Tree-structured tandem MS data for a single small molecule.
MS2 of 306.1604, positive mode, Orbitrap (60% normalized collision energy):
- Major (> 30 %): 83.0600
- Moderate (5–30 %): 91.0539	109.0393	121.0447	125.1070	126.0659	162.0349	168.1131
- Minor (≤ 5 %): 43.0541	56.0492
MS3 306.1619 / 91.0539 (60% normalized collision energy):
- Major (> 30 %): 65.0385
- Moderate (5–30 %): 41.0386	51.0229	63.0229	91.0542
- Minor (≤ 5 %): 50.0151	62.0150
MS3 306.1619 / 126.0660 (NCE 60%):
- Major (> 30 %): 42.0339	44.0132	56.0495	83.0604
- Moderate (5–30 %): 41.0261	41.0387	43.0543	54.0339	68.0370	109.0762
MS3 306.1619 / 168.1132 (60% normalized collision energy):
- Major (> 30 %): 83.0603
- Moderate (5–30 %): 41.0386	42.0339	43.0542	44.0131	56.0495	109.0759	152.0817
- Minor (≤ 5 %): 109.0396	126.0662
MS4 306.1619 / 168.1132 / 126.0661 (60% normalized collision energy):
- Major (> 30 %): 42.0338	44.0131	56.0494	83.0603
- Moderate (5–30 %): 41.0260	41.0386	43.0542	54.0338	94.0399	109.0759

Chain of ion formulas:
C16H21FN3O2+, minus C9H14FN3O2 gives C7H7+
C16H21FN3O2+, minus C11H13FO gives C5H8N3O+
C16H21FN3O2+, minus C8H7FO gives C8H14N3O+, minus C3H6 gives C5H8N3O+
ADDUCT	[M+H]+
FORMULA	C16H20FN3O2
SMILES	c1(C(C)C)cc(C(=O)NC(CO)c2ccc(F)cc2)n(C)n1
